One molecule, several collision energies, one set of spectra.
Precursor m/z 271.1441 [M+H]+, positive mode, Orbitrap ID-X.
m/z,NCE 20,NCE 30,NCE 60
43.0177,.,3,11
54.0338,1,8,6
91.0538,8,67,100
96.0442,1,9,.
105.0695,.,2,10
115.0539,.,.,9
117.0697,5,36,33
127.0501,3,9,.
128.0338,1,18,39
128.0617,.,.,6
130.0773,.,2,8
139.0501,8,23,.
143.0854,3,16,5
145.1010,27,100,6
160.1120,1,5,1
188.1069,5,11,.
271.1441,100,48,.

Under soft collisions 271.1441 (C16H19N2O2+) leads; under hard collisions 91.0538 (C7H7+) leads.
Anyone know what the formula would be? C16H18N2O2
Suggested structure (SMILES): Cc1cc(C(=O)N2CCC(Cc3ccccc3)C2)no1
